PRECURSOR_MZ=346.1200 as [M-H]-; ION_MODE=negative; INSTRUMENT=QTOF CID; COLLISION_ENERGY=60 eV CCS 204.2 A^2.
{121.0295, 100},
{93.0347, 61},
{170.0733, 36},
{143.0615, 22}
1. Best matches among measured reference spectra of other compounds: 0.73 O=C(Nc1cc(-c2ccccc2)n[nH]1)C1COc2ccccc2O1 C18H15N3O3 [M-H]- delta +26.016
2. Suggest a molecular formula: C20H17N3O3
3. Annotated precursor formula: C20H16N3O3-
4. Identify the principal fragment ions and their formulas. 170.0733 C10H8N3-; 121.0295 C7H5O2-; 93.0347 C6H5O-
5. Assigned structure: O=C(Cc1ccc2c(c1)OCCO2)Nc1cnc(-c2ccccc2)nc1
6. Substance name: 2-(2,3-dihydro-1,4-benzodioxin-6-yl)-N-(2-phenylpyrimidin-5-yl)acetamide
